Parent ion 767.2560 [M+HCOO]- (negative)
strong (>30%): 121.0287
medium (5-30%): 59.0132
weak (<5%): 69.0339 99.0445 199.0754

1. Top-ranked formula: C38H42O14
2. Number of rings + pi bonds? 18
3. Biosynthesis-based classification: Terpenoids; Diterpenoids; Jatrophane diterpenoids
4. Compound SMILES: C=C1C(OC(=O)c2ccccc2)C(O)C(=O)C(C)(C)C2OC2C(C)C(=O)C2(OC(C)=O)C(C1OC(=O)c1ccccc1)C(OC(C)=O)C(C)(O)C2O
5. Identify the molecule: Kansuinine B
6. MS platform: Orbitrap ID-X
7. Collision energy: 60% (normalized)
